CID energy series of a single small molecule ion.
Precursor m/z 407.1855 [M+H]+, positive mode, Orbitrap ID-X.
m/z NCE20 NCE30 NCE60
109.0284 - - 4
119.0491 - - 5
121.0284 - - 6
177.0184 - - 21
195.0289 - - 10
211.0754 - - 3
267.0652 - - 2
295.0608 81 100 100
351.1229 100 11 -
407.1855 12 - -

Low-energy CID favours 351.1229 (C21H19O5+), whereas high-energy CID favours 295.0608 (C17H11O5+).
{"fragments": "351.1229 C21H19O5+; 295.0608 C17H11O5+", "formula": "C25H26O5", "class": "Phenylpropanoids and polyketides > Isoflavonoids > Isoflavans", "smiles": "c1(-c2coc3c(CC=C(C)C)c(O)c(CC=C(C)C)c(O)c3c2=O)ccc(O)cc1", "name": "6,8-diprenylgenistein"}
